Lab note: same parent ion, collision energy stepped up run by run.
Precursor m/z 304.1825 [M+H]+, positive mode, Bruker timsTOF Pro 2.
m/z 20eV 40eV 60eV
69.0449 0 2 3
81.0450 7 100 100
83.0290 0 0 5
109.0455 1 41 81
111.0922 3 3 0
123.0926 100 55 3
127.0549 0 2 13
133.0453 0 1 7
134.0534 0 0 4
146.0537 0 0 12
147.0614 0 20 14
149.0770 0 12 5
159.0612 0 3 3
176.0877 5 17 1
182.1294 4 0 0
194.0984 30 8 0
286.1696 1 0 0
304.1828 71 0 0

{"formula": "C17H22FN3O", "smiles": "CC(C)n1ccnc1CN1CC(O)CC1c1ccc(F)cc1"}
